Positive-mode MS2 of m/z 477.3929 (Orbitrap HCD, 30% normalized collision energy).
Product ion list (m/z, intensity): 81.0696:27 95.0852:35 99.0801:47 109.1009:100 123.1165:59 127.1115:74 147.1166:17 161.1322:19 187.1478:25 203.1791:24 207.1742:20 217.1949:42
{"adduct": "[M+H]+", "formula": "C30H52O4", "groups": "alcohol, steroid-type tetracycle", "name": "Panaxatriol", "smiles": "C1(O)CC2C3(C)CCC(O)C(C)(C)C3C(O)CC2(C)C2(C)CCC(C3(C)CCCC(C)(C)O3)C12"}
